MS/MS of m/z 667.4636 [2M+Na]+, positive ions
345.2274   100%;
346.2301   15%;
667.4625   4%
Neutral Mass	322.2369
Formula	C17H30N4O2
Instrument	Bruker timsTOF Pro 2
Collision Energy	20/40/60 eV combined
Ccs	285.3
